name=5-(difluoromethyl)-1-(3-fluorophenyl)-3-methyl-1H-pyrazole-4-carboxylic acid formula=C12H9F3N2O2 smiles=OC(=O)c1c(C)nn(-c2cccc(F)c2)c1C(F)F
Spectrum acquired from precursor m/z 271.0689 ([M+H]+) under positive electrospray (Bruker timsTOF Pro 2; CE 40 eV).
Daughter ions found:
| m/z | rel. int. | ion |
|---|---|---|
| 95.030 | 477 |  |
| 133.045 | 260 |  |
| 134.041 | 157 |  |
| 135.048 | 334 |  |
| 136.056 | 255 |  |
| 146.041 | 114 |  |
| 160.056 | 311 | C10H7FN+ |
| 162.036 | 94 |  |
| 166.047 | 211 |  |
| 175.067 | 125 |  |
| 177.082 | 264 | C10H10FN2+ |
| 187.067 | 999 | C11H8FN2+ |
| 203.062 | 902 | C11H8FN2O+ |
| 207.074 | 224 |  |
| 231.056 | 207 | C12H8FN2O2+ |
| 271.070 | 135 | C12H10F3N2O2+ |
